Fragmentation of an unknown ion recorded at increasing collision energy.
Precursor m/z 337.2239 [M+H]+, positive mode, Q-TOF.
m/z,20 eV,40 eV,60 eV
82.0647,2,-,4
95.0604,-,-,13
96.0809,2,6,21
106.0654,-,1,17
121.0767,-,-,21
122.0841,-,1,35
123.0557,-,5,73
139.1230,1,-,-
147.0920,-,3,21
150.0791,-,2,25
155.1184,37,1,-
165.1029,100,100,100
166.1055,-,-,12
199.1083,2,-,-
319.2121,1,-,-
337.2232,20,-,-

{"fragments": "165.1029 C9H13N2O+, 155.1184 C8H15N2O+, 150.0791 C8H10N2O+, 147.0920 C9H11N2+, 123.0557 C6H7N2O+, 122.0841 C7H10N2+, 121.0767 C7H9N2+, 106.0654 C7H8N+", "formula": "C17H28N4O3", "smiles": "CNC(=O)CC1(O)CCCN(C(=O)c2cn(C)nc2C(C)(C)C)C1", "name": "2-[1-(3-tert-butyl-1-methyl-1H-pyrazole-4-carbonyl)-3-hydroxypiperidin-3-yl]-N-methylacetamide"}
